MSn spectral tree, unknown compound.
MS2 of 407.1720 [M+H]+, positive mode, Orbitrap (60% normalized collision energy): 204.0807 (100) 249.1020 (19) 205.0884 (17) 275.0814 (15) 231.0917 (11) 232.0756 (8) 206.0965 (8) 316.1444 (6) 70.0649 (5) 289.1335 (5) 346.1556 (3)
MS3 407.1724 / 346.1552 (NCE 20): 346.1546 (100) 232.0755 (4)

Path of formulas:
C22H23N4O4+, minus CH3NO2 gives C21H20N3O2+
formula: C22H22N4O4
name: EiM08-12208
smiles: c1(-c2cc(C(=O)NC(CCCNC(N)=O)C(=O)O)c3ccccc3n2)ccccc1
